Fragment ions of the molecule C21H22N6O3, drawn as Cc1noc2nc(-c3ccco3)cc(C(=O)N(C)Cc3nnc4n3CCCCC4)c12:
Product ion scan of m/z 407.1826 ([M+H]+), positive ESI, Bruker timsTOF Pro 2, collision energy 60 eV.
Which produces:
78.0344; 11 | 96.0562; 21 (C4H6N3+) | 96.0812; 18 | 106.0294; 41 | 130.0293; 25 | 138.1031; 7 (C7H12N3+) | 150.1033; 47 (C8H12N3+) | 156.0319; 5 | 171.0559; 7 (C10H7N2O+) | 184.0272; 23 | 199.0510; 100 (C11H7N2O2+) | 227.0461; 14 (C12H7N2O3+)
Ion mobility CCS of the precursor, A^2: 201.0
